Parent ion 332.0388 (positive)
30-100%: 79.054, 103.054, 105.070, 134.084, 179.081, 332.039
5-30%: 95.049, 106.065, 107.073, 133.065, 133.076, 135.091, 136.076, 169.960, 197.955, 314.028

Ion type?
[M+H]+
Neutral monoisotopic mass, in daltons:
331.0320
So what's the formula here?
C15H14BrN3O
What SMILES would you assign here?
O=C(Nc1ccccc1Br)c1cc2c(nn1)CCCC2
Identify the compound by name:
N-(2-bromophenyl)-5,6,7,8-tetrahydrocinnoline-3-carboxamide
Instrument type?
Orbitrap ID-X
Energy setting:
45% (normalized)
